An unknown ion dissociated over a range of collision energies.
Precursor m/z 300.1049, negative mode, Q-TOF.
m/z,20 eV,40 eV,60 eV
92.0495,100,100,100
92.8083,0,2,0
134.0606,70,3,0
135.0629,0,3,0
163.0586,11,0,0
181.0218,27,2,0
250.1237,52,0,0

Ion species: [M-H]-
Major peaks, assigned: 181.0218 C8H7NO2S-; 163.0586 C10H11S-; 134.0606 C8H8NO-; 92.0495 C6H6N-
Formula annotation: C17H19NO2S
Annotated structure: Cc1ccc(C)c(CS(=O)CC(=O)Nc2ccccc2)c1
